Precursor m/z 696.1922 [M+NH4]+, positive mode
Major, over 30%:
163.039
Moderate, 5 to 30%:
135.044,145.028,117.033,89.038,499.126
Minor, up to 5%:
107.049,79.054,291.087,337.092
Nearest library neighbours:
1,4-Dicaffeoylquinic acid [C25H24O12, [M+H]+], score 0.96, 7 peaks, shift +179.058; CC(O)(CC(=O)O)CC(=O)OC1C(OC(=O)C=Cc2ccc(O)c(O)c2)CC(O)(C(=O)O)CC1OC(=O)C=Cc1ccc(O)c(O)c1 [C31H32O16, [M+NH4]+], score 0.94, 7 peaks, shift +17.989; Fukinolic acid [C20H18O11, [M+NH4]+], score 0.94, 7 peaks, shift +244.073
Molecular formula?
C34H30O15
Which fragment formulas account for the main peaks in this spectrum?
163.039 C9H7O3+; 145.028 C9H5O2+; 135.044 C8H7O2+; 117.033 C8H5O+; 89.038 C7H5+
What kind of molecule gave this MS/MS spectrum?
Alcohols and polyols
Please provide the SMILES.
O=C(C=Cc1ccc(O)c(O)c1)OC1CC(O)(C(=O)O)CC(OC(=O)C=Cc2ccc(O)c(O)c2)C1OC(=O)C=Cc1ccc(O)c(O)c1
Putative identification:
3,4,5-tricaffeoylquinic acid
Has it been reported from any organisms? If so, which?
Ipomoea batatas, Artemisia annua
Which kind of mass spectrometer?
Orbitrap ID-X
CE:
stepped or merged NCE 15/20/60
